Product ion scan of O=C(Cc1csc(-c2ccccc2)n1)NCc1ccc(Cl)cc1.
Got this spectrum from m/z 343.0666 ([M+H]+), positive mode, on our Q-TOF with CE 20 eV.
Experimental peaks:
abundant, above 30% of base peak at m/z 125.0157,343.0667.
less abundant, 5-30% at m/z 174.0381,202.0329,298.0453.
low abundance, below 5% at m/z 326.0404.
CCS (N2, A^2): 185.1
